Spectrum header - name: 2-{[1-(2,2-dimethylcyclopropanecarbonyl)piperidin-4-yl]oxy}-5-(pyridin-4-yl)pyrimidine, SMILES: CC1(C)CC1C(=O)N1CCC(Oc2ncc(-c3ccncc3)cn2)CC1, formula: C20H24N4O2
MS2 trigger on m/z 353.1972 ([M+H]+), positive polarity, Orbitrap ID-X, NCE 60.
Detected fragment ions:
strong (>30%): 174.0662 [C9H8N3O+] 97.0644 [C6H9O+] 146.0710 [C8H8N3+]
medium (5-30%): 84.0804 [C5H10N+] 69.0695 [C5H9+] 67.0538 [C5H7+] 119.0601 [C7H7N2+]
weak (<5%): 79.0538 [C6H7+] 41.0384 [C3H5+] 104.0491 [C7H6N+] 43.0176 [C2H3O+] 55.0175 [C3H3O+]
